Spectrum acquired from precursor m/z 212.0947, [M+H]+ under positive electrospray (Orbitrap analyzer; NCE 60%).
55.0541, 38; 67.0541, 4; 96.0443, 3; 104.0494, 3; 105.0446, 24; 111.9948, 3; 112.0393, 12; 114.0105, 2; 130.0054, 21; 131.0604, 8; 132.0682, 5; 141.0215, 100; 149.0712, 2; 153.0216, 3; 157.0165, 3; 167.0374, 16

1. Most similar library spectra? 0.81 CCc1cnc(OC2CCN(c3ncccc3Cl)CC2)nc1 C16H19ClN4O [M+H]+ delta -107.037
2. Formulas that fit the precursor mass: C10H14ClN3 (-1.0 ppm), C7H17NO4S (-1.9 ppm), C8H18FNS2 (+4.5 ppm); 5 CHNOPSFCl formulas within 5 ppm
3. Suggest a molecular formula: C10H14ClN3
4. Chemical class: Organic nitrogen compounds > Organonitrogen compounds > Amines
5. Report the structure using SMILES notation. NC1CCN(c2cccc(Cl)n2)CC1
